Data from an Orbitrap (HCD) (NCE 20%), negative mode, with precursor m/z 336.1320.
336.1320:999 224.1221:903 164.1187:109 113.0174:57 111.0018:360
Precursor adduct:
[M-H]-
What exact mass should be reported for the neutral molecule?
337.1395
Formula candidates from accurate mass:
C15H23N5S2 (-0.6 ppm), C12H21F2N5O2S (+2.6 ppm), C17H24ClN3S (+3.9 ppm); 23 CHNOPSFCl formulas within 5 ppm
What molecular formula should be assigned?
C15H23N5S2
Best-matching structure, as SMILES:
Cc1cn2nc(NCC3(N4CCSCC4)CCCC3)sc2n1
